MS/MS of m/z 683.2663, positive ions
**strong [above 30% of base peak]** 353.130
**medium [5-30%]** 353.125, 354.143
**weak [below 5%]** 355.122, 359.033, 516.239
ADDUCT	[2M+Na]+
FORMULA	C18H22N2O2S
INSTRUMENT	Bruker timsTOF Pro 2
COLLISION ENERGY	40 eV
CCS	247.1
